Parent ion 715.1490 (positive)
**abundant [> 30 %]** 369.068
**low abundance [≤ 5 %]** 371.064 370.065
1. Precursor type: [2M+Na]+
2. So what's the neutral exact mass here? 346.0787
3. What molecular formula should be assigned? C17H15FN2O3S
4. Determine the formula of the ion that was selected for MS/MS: C34H30F2N4NaO6S2+
5. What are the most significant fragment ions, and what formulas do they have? 369.068 C17H15FN2NaO3S+
6. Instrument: Bruker timsTOF Pro 2
7. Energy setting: 20 eV
8. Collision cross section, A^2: 257.8
